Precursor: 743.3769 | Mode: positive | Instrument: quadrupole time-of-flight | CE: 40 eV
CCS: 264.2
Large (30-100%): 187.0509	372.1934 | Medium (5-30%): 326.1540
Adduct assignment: [2M+H]+
Calculate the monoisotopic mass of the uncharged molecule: 371.1845
Best-fit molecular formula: C20H25N3O4
Formula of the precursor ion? C40H51N6O8+
Which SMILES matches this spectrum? CCOC(=O)CCC1CCCN(C(=O)c2ccc(-c3nnc(C)o3)cc2)C1
